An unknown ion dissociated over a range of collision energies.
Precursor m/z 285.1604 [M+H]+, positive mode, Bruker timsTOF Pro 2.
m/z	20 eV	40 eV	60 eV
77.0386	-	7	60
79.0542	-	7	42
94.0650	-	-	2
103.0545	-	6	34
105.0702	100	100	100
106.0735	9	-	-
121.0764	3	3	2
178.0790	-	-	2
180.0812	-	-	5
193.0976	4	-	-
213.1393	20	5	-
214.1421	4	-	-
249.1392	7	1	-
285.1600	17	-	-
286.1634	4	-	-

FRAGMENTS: 213.1393 C14H17N2+, 105.0702 C8H9+, 103.0545 C8H7+, 79.0542 C6H7+, 77.0386 C6H5+
FORMULA: C17H20N2O2
SMILES: Cc1ccccc1CNc1ccccc1NC(=O)C(C)O
